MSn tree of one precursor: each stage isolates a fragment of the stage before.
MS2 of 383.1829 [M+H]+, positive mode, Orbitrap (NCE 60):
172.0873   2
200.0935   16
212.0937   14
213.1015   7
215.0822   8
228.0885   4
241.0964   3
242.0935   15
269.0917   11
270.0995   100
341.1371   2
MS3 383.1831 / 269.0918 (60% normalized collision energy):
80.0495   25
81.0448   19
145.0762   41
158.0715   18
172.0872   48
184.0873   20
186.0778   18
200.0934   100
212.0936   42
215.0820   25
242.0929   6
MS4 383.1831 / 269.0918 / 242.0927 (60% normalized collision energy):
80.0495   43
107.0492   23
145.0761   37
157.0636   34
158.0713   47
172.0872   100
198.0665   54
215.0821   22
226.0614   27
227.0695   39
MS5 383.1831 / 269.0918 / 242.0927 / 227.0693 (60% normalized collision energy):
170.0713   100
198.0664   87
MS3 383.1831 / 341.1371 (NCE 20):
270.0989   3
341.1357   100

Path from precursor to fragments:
C19H23N6O3+, minus C3H6 gives C16H17N6O3+
FORMULA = C19H22N6O3
CLASS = Benzenoids / Phenol ethers
SMILES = CC(Oc1ccc2c(c1)OCCn1cc(-c3ncnn3C(C)C)nc1-2)C(N)=O
